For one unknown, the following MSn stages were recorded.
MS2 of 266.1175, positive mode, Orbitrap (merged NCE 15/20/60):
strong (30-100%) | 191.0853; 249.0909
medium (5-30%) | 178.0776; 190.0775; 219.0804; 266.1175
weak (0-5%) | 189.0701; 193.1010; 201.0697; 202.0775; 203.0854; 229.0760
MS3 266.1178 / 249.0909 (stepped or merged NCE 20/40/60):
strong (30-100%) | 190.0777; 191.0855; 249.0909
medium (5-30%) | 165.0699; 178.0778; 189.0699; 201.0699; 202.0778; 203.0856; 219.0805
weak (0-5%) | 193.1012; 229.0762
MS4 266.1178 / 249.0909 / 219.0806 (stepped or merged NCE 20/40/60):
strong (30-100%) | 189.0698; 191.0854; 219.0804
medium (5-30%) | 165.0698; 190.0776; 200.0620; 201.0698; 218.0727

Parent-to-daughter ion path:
C17H16NO2+, minus H3N gives C17H13O2+, minus CH2O gives C16H11O+
What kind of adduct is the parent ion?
[M+H]+
Molecular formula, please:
C17H15NO2
Structural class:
Alkaloids and derivatives > Aporphines
Identify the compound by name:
Anonaine
What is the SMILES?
c1ccc2c(c1)CC1NCCc3cc4c(c-2c31)OCO4
Natural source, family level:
Annonaceae
